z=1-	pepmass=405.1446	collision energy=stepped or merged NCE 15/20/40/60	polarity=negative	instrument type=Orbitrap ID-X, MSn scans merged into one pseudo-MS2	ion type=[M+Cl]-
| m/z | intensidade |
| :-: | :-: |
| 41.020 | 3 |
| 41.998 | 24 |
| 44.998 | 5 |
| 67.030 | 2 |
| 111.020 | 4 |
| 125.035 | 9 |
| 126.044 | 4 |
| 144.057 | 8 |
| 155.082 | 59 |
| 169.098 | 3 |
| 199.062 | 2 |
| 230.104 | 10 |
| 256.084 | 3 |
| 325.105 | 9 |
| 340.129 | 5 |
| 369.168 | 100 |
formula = C18H22N6O3
precursor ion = C18H22ClN6O3-
fragments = 369.168 C18H21N6O3-; 325.105 C15H13N6O3-; 230.104 C11H12N5O-; 155.082 C7H11N2O2-; 41.998 CNO-
diagnostic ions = 41.998 = cyanate
groups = amide; imide; urea; pyridine; imidazole
smiles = CCC1(CC)NC(=O)N(CC(=O)NCc2ccnc(-n3ccnc3)c2)C1=O
name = 2-(4,4-diethyl-2,5-dioxoimidazolidin-1-yl)-N-{[2-(1H-imidazol-1-yl)pyridin-4-yl]methyl}acetamide
